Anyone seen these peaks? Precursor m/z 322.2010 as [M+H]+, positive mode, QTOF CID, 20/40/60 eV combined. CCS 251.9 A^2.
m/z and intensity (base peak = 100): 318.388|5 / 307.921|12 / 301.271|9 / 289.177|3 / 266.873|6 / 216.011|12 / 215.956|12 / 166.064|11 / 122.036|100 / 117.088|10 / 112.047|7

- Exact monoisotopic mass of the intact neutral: 321.1940
- Best-matching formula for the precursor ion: C18H28NO4+
- Major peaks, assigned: 122.036 C7H6O2+
- Fragment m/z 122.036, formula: C7H6O2+
- Precursor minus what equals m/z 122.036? C11H22NO2
- Which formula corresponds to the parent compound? C18H27NO4
- Rings/DBs: 6
- Functional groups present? methoxy, tertiary amine, benzene ring, morpholine
- Predicted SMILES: CCCOc1ccc(CN2CCOC3(CCOC3)C2)cc1OC
